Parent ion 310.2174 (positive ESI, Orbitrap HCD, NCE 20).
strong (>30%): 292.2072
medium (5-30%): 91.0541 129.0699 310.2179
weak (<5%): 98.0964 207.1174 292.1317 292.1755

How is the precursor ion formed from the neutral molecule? [M+H]+
Molecular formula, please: C21H27NO
Report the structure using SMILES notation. OC(CCCN1CCCCC1)(c1ccccc1)c1ccccc1
Name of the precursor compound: Diphenidol
